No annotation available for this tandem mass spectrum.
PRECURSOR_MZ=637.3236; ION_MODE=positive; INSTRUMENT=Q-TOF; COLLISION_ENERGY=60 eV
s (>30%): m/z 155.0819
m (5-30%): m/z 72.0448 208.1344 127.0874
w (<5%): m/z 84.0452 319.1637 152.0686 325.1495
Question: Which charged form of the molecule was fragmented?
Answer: [2M+H]+
Question: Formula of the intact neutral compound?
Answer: C17H22N2O4
Question: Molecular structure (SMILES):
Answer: C1CC(=O)NC1C(=O)NCCOc1cccc2c1OC(C)(C)C2
